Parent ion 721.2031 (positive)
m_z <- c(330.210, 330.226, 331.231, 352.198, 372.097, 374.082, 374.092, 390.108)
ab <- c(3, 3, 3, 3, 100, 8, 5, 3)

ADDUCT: [2M+Na]+
FORMULA: C14H18F3N3O2S
RDBE: 6
INSTRUMENT: Bruker timsTOF Pro 2
COLLISION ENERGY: 20/40/60 eV combined
CCS: 264.9
